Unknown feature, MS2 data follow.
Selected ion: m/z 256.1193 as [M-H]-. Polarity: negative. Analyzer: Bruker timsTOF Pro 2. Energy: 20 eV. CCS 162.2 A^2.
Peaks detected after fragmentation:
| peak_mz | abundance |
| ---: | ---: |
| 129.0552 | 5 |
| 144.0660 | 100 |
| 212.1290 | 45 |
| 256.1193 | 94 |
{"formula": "C12H19NO5", "name": "2-{4-[2-(cyclopropylmethoxy)acetyl]morpholin-3-yl}acetic acid", "smiles": "O=C(O)CC1COCCN1C(=O)COCC1CC1"}
